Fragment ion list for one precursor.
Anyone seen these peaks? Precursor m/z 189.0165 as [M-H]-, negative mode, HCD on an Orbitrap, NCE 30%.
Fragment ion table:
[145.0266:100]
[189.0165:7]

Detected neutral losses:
CO2 (carbon dioxide) to 145.0266
State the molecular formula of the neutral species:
C8H5F3O2
Structure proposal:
O=C(O)c1ccc(C(F)(F)F)cc1
What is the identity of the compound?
4-(Trifluoromethyl)benzoic acid
